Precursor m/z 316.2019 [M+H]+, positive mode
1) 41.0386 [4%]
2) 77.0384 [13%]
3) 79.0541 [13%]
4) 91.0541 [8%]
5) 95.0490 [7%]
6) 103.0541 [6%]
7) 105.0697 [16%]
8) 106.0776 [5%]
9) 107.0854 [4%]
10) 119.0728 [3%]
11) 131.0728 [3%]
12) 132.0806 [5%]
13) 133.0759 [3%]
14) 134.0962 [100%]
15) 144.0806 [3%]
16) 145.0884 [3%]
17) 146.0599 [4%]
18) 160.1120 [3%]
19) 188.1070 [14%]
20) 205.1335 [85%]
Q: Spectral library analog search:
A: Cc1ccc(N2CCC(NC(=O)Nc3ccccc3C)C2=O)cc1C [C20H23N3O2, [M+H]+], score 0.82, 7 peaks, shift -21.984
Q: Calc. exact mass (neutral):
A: 315.1947
Q: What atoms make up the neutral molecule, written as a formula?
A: C18H25N3O2
Q: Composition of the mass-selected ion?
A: C18H26N3O2+
Q: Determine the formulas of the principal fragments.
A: 205.1335 C12H17N2O+, 188.1070 C12H14NO+, 134.0962 C9H12N+, 105.0697 C8H9+, 77.0384 C6H5+
Q: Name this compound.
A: 1-CYCLOPENTYL-3-[1-(3,4-DIMETHYLPHENYL)-2-OXOPYRROLIDIN-3-YL]UREA
Q: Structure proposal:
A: Cc1ccc(N2CCC(NC(=O)NC3CCCC3)C2=O)cc1C
Q: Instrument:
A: Orbitrap ID-X, MSn scans merged into one pseudo-MS2
Q: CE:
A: merged NCE 15/20/40/60
